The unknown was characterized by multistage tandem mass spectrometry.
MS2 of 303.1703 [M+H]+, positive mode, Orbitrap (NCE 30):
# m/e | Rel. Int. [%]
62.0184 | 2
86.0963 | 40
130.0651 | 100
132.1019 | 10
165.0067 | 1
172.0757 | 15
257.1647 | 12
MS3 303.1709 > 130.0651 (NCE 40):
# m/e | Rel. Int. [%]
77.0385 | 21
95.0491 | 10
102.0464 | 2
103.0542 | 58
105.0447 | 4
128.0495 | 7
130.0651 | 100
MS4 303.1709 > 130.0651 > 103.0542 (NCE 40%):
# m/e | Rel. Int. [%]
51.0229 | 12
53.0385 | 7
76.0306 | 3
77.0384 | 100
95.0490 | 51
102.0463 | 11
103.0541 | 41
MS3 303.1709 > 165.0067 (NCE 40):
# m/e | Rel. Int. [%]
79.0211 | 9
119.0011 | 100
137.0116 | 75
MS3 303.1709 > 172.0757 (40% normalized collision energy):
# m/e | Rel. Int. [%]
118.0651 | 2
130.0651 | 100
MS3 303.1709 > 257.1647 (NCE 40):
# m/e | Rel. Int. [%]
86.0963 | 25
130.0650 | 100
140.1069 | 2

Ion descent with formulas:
C17H23N2O3+ -(C8H15NO3)-> C9H8N+ -(CHN)-> C8H7+
C17H23N2O3+ -(C6H13NO2)-> C11H10NO+
C17H23N2O3+ -(CH2O2)-> C16H21N2O+
{"formula": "C17H22N2O3", "class": "Carboxylic acids and derivatives / Amino acids, peptides, and analogues", "smiles": "CC(C)CC(NC(=O)CCn1ccc2ccccc21)C(=O)O"}
